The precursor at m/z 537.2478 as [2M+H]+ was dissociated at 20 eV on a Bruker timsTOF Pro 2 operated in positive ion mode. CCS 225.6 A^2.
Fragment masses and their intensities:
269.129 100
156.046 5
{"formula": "C16H16N2O2", "fragments": "269.129 C16H17N2O2+; 156.046 C10H6NO+", "groups": "amide, alcohol, benzene ring, pyridine, pyrrolidine", "smiles": "O=C(c1nccc2ccccc12)N1CC(O)C2(CC2)C1"}
